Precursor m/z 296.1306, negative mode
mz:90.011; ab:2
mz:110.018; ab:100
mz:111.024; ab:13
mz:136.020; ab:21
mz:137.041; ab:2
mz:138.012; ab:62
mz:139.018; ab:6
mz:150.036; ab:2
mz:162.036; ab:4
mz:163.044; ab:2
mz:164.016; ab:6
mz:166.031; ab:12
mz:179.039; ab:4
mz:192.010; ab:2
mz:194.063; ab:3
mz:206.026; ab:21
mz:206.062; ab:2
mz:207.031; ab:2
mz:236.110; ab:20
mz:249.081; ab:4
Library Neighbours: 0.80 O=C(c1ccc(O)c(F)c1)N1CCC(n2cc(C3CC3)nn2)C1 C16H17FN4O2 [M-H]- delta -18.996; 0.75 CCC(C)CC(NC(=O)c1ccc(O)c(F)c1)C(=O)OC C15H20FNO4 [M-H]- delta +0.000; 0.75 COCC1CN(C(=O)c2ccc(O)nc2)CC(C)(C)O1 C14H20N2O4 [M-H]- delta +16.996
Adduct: [M-H]-
Candidate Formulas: C15H20FNO4 (+0.8 ppm), C8H20FN7O2S (-1.5 ppm), C10H21ClFN5O2 (+3.7 ppm), C16H16FN5 (-3.7 ppm), C16H21F2NS (+5.4 ppm); 26 CHNOPSFCl formulas within 10 ppm
Formula: C15H20FNO4
Fragments: 236.110 C13H15FNO2-, 206.026 C10H5FNO3-, 138.012 C7H3FO2-, 136.020 C7H3FNO-, 110.018 C6H3FO-
Smiles: COC(=O)C(CC(C)C)N(C)C(=O)c1ccc(O)c(F)c1
Instrument: Bruker timsTOF Pro 2
Collision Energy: 40 eV
Ccs: 174.4
